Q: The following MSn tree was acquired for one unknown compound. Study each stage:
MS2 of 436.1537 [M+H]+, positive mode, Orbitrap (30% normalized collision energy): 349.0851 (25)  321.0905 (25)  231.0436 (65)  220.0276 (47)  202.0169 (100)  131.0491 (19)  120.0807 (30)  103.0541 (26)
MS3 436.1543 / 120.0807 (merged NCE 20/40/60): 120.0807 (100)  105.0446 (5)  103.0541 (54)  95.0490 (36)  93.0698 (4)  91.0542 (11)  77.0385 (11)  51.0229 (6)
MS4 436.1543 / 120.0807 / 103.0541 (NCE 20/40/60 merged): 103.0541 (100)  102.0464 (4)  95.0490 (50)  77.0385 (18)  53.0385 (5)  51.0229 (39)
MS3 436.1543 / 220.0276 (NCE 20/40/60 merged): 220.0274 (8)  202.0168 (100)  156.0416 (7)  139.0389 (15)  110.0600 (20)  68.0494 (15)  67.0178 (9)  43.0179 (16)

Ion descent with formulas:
C20H26N3O6S+, minus C12H16N2O6S gives C8H10N+, minus H3N gives C8H7+
FORMULA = C20H25N3O6S
SMILES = Cc1oc(C)c(S(N)(=O)=O)c1C(=O)NCC(C(=O)N1CCOCC1)c1ccccc1
